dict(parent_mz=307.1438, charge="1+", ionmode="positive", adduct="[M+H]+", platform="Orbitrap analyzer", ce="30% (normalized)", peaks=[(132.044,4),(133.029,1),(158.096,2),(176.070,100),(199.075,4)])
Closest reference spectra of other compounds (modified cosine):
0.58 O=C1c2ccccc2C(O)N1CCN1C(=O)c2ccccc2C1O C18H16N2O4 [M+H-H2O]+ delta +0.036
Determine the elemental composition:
C19H18N2O2
What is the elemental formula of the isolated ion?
C19H19N2O2+
Fragment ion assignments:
176.070 C10H10NO2+, 132.044 C8H6NO+
Write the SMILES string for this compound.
Cn1cc(C2c3ccccc3C(=O)N2CCO)c2ccccc21
